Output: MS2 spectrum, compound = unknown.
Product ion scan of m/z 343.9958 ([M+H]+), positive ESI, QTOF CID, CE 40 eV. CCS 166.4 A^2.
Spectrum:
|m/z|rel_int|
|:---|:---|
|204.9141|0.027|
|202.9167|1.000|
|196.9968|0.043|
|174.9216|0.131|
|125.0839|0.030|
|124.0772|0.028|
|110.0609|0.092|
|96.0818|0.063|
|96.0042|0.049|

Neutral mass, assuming [M+H]+: 343.9958 - 1.0073 = 342.9885 Da.
Elemental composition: C13H14BrNO3S, +2.2 ppm, RDBE 7.
Annotated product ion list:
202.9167 C6H4BrOS+, loss of C7H11NO2
174.9216 C5H4BrS+, loss of C8H11NO3
110.0609 C6H8NO+, loss of C7H7BrO2S
96.0818 C6H10N+, loss of C7H5BrO3S
96.0042 C5H4S+, loss of C8H11BrNO3
Confirmed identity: 2-(4-bromobenzenesulfonyl)-2-methyl-N-(prop-2-yn-1-yl)propanamide, C13H14BrNO3S, C#CCNC(=O)C(C)(C)S(=O)(=O)c1ccc(Br)cc1
